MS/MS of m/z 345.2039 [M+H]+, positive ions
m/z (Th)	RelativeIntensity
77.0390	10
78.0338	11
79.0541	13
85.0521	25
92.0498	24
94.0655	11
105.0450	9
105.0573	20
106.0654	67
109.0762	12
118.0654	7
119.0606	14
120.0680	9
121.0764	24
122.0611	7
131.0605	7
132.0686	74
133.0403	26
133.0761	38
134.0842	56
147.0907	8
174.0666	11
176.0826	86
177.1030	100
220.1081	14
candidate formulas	C19H27F3O2 (+0.9 ppm), C17H24N6O2 (+1.6 ppm), C16H28F4O3 (-2.4 ppm), C12H30FN4O4P (-6.5 ppm), C11H29ClN6O4 (+8.0 ppm); 38 CHNOPSFCl formulas within 10 ppm
formula	C17H24N6O2
fragments	177.1030 C10H13N2O+; 176.0826 C9H10N3O+; 134.0842 C8H10N2+; 133.0761 C8H9N2+; 132.0686 C8H8N2+
smiles	Cn1cc(CCNC(=O)NCc2ccc(N3CCOCC3)nc2)cn1
name	3-[2-(1-methyl-1H-pyrazol-4-yl)ethyl]-1-{[6-(morpholin-4-yl)pyridin-3-yl]methyl}urea
instrument	Bruker timsTOF Pro 2
collision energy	60 eV
ccs	176.6
